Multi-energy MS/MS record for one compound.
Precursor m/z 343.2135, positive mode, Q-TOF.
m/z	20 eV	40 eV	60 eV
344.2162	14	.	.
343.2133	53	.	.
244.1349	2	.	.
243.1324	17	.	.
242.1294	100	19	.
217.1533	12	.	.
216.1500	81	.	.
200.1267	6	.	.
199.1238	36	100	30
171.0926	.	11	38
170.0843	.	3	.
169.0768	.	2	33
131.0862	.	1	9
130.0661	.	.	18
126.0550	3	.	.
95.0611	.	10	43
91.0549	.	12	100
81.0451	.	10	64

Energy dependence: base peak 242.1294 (C14H16N3O+) at low CE -> 91.0549 (C7H7+) at high CE.
{"adduct": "[M+H]+", "fragments": "242.1294 C14H16N3O+, 216.1500 C13H18N3+, 199.1238 C13H15N2+, 95.0611 C5H7N2+, 91.0549 C7H7+, 81.0451 C4H5N2+", "formula": "C19H26N4O2", "smiles": "O=C(NCc1nccn1CCCc1ccccc1)NCC1CCCO1"}
